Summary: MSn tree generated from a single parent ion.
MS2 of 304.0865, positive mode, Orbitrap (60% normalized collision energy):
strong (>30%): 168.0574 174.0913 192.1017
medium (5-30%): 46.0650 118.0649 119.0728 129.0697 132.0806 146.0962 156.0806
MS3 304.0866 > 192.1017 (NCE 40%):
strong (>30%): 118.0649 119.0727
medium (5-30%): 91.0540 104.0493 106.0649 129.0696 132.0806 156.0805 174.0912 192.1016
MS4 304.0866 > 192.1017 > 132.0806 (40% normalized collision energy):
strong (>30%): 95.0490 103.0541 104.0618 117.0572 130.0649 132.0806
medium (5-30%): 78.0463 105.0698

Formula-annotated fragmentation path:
C14H20Cl2NO2+ -(C3H6Cl2)-> C11H14NO2+ -(C2H4O2)-> C9H10N+
1. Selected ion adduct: [M+H]+
2. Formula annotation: C14H19Cl2NO2
3. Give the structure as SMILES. O=C(O)CCCc1ccc(N(CCCl)CCCl)cc1
4. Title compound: chlorambucil
